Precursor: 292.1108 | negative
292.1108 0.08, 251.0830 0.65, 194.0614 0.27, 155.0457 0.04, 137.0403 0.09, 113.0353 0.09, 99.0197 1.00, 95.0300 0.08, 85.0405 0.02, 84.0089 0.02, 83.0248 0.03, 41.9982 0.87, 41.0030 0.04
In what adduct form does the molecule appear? [M-H]-
Mass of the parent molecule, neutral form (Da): 293.1176
Best-fit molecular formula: C14H16FN3O3
Assigned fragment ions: 137.0403 C8H6FO-; 113.0353 C4H5N2O2-; 95.0300 C6H4F-; 41.9982 CNO-; 41.0030 C2HO-
Key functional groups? alcohol; urea; benzene ring; aryl fluoride
Structure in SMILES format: Cc1nocc1NC(=O)NCC(C)(O)c1ccc(F)cc1
Instrument: Orbitrap ID-X, MSn scans merged into one pseudo-MS2
CE: NCE 15/20/40/60 merged
